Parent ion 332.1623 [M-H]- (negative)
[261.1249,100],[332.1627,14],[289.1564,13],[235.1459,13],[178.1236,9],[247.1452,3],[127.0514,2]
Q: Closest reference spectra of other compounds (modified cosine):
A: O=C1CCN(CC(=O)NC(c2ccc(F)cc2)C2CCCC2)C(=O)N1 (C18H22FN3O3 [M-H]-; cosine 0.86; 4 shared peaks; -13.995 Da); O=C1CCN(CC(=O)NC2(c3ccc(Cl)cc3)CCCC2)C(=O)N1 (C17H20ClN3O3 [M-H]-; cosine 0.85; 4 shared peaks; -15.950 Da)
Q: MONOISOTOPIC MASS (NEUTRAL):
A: 333.1689
Q: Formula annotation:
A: C17H23N3O4
Q: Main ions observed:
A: 289.1564 C16H21N2O3-, 261.1249 C14H17N2O3-, 235.1459 C13H19N2O2-
Q: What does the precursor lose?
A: CHNO (isocyanic acid) to 289.1564
Q: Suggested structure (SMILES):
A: CC(C)(C)OCc1cccc(NC(=O)CN2CCC(=O)NC2=O)c1
Q: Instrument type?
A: Bruker timsTOF Pro 2
Q: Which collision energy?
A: stepped 20/40/60 eV
Q: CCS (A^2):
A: 189.4
